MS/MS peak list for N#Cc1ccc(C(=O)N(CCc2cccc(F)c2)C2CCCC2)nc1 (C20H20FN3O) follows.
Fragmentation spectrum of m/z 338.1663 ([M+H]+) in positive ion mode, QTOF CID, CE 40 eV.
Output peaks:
LARGE (30-100%) | 103.055 123.061
MEDIUM (5-30%) | 77.039 103.029 131.024
SMALL (0-5%) | 252.094
